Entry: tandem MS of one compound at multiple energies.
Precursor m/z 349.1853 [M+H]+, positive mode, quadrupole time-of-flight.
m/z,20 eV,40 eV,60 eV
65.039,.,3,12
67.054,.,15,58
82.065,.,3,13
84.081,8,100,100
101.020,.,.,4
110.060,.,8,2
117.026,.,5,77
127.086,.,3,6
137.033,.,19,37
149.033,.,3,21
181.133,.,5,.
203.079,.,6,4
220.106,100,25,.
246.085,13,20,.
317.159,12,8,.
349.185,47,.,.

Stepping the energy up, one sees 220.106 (C9H13F3N3+) lose its lead to 84.081 (C5H10N+).
formula: C15H23F3N4O2
smiles: CCC(COC)NC(=O)N1CCC(n2ccc(C(F)(F)F)n2)CC1
